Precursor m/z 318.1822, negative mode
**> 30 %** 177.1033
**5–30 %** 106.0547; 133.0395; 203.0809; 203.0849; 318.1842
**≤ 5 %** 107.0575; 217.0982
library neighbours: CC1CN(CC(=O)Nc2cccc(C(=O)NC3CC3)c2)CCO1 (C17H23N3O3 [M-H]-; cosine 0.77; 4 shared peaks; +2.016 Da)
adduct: [M-H]-
candidate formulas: C17H25N3O3 (-0.4 ppm), C12H26ClN7O (+2.3 ppm), C10H25N9OS (-2.5 ppm), C11H26N7O2P (+2.9 ppm), C12H25F4N3O2 (+3.7 ppm); 16 CHNOPSFCl formulas within 10 ppm
formula: C17H25N3O3
fragments: 217.0982 C12H13N2O2-, 203.0809 C11H11N2O2-, 177.1033 C10H13N2O-, 133.0395 C7H5N2O-, 106.0547 C6H6N2-
smiles: CC(C)C(=O)Nc1ccc(NC(=O)CNCC2CCCO2)cc1
instrument: Bruker timsTOF Pro 2
collision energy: 40 eV
ccs: 188.7
